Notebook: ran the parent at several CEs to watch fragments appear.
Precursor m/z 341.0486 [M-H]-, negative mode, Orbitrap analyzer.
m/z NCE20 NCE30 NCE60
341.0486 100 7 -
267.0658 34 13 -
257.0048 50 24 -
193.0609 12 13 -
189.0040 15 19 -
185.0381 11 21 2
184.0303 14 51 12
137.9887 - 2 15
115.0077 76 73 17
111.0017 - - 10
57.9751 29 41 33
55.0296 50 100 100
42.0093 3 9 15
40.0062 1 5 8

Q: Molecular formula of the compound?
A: C11H14N6O3S2
Q: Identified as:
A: Ethyl 4-methyl-2-[[2-(1-methyltetrazol-5-yl)sulfanylacetyl]amino]-1,3-thiazole-5-carboxylate
Q: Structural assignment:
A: CCOC(=O)c1sc(NC(=O)CSc2nnnn2C)nc1C
